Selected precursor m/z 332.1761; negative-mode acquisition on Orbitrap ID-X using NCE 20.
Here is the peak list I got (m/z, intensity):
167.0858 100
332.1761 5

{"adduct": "[M-H]-", "formula": "C21H23N3O", "fragments": "167.0858 C13H11-", "rdbe": "12", "smiles": "Cc1cc(NC(=O)C(c2ccccc2)c2ccccc2)n(C(C)C)n1"}
